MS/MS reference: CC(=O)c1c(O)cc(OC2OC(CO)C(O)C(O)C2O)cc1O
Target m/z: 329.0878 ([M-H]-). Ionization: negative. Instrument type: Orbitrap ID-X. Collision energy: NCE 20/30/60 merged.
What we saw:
Product m/z	rel. int.	Annotation
81.0343	97	C5H5O-
83.0136	48	C4H3O2-
123.0450	535	C7H7O2-
125.0242	53	C6H5O3-
151.0036	21	C7H3O4-
167.0346	1000	C8H7O4-
181.0503	37	C9H9O4-
191.0343	326	C10H7O4-
209.0447	119	C10H9O5-
221.0445	36	C11H9O5-
329.0856	86	C14H17O9-
